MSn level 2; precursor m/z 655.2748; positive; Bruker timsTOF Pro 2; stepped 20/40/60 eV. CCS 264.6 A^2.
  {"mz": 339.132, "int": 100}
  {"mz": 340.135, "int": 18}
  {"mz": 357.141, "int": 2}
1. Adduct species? [2M+Na]+
2. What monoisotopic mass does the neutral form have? 316.1423
3. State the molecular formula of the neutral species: C17H20N2O4
4. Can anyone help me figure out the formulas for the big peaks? 339.132 C17H20N2NaO4+
